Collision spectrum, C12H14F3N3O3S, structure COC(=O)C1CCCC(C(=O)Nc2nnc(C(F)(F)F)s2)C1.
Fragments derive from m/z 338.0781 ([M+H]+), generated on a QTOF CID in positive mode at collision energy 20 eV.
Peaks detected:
306.053; 11% / 169.087; 100% / 141.092; 39% / 109.066; 18% / 81.070; 9%
Ion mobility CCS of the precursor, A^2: 167.6
